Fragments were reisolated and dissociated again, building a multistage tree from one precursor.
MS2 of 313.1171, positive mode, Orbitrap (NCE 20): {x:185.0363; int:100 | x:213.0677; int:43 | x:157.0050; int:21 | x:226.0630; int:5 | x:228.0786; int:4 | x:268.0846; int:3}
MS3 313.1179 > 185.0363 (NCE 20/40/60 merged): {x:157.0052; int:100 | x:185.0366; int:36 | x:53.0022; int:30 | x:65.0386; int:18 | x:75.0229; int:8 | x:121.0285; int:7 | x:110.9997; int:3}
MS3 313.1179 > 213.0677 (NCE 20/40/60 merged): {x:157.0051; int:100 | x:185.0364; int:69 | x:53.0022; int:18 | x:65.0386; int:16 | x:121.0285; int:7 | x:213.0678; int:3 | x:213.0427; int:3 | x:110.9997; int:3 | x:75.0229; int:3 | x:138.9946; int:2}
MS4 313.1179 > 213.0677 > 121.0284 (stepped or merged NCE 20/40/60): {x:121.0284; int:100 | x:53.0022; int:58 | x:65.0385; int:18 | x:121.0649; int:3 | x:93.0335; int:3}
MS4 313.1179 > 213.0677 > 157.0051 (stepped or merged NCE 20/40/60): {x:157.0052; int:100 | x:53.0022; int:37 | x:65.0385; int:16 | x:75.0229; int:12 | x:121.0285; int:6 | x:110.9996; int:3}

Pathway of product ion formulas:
C12H18ClN6O2+ -(C3H8N6)-> C9H10ClO2+
C12H18ClN6O2+ -(CH4N6)-> C11H14ClO2+ -(C4H8)-> C7H6ClO2+
1. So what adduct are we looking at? [M+H]+
2. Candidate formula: C12H17ClN6O2
3. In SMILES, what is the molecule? CCOc1cc(CNn2nnnc2N)cc(Cl)c1OCC
